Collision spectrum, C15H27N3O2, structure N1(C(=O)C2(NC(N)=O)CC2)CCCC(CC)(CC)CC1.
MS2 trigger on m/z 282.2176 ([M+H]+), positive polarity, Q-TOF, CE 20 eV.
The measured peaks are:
# big peaks [above 30% of base peak]
156.1752 [C10H22N+] / 239.2128 [C14H27N2O+]
# mid-size peaks [5-30%]
127.0510 [C5H7N2O2+] / 154.1596 [C10H20N+] / 265.1917 [C15H25N2O2+] / 282.2183 [C15H28N3O2+]
# small peaks [below 5%]
99.0556 [C4H7N2O+]
